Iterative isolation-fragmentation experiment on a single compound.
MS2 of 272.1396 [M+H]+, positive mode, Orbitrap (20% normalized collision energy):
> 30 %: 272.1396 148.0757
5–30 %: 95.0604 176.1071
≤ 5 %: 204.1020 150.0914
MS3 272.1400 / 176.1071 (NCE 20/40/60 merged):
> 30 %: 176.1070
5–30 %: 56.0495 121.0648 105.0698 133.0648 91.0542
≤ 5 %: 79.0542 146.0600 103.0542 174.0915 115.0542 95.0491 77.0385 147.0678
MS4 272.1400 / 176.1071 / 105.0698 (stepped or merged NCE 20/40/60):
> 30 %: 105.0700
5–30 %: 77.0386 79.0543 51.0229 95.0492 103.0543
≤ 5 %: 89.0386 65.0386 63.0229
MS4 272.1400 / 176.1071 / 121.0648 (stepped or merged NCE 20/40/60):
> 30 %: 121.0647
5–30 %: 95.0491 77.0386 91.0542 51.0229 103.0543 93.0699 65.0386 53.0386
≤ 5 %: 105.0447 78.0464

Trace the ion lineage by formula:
C15H18N3O2+, minus C4H4N2O gives C11H14NO+, minus C3H5NO gives C8H9+
C15H18N3O2+, minus C4H4N2O gives C11H14NO+, minus C3H5N gives C8H9O+
FORMULA: C15H17N3O2
SMILES: CC(C(=O)N1CCc2ccc(O)cc2C1)n1cccn1
